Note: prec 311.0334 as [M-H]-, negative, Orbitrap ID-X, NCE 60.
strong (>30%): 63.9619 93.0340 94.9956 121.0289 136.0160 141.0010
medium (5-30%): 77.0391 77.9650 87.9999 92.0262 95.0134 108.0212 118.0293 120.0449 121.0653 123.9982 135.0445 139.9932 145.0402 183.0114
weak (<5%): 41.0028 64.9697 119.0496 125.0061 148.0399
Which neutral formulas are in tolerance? C14H17O2PS2 (-0.3 ppm), C9H9F4N4O2P (+2.4 ppm), C13H13O7P (+2.5 ppm), C12H12N2O6S (-3.0 ppm), C10H11F3N2O4S (+4.9 ppm); 46 CHNOPSFCl formulas within 5 ppm. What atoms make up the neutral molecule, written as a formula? C12H12N2O6S. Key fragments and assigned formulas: 121.0289 C7H5O2-, 93.0340 C6H5O-, 63.9619 O2S-. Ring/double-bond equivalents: 8. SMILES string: CCOc1ccc(S(=O)(=O)Nc2cnoc2)cc1C(=O)O.
